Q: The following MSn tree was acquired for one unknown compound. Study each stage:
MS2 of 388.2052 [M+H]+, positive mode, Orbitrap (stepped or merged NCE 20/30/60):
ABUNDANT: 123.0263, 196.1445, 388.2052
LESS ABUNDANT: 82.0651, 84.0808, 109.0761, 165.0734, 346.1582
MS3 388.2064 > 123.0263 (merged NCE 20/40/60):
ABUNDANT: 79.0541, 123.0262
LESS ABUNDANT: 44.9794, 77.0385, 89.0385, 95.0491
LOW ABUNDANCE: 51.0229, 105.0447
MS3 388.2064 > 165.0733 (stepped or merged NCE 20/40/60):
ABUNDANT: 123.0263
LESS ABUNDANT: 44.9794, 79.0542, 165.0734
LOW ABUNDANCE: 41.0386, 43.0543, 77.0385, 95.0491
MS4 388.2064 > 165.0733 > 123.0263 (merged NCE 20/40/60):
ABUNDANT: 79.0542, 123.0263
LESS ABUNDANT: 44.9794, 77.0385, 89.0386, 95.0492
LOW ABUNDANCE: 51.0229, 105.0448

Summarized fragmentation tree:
C21H30N3O2S+ -(C14H23N3O2)-> C7H7S+
C21H30N3O2S+ -(C11H17N3O2)-> C10H13S+ -(C3H6)-> C7H7S+
Molecular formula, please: C21H29N3O2S. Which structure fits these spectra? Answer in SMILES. c1cc(CC(=O)N2CCC(c3nnc(C(C)C)o3)CC2)ccc1SC(C)C.
